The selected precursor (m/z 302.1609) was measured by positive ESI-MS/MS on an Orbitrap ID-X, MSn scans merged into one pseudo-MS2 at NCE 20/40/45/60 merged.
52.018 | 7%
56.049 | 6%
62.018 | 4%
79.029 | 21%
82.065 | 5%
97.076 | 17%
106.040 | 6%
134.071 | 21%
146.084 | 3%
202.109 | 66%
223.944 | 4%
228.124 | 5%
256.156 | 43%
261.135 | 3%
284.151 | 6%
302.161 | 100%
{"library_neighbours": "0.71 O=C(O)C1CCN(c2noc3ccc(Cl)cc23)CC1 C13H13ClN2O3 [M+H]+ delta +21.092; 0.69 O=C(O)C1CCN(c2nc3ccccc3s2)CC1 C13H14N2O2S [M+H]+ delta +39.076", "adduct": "[M+H]+", "neutral_mass": "301.1539", "candidate_formulas": "C15H19N5O2 (-0.8 ppm), C14H23NO6 (+3.6 ppm), C9H25Cl2N7 (-4.1 ppm); 12 CHNOPSFCl formulas within 5 ppm", "formula": "C15H19N5O2", "fragments": "284.151 C15H18N5O+; 256.156 C14H18N5+; 202.109 C10H12N5+; 134.071 C7H8N3+; 97.076 C5H9N2+; 79.029 C4H3N2+; 56.049 C3H6N+; 52.018 C3H2N+", "smiles": "Cc1cc(C)n(-c2ccc(N3CCCC(C(=O)O)C3)nn2)n1"}
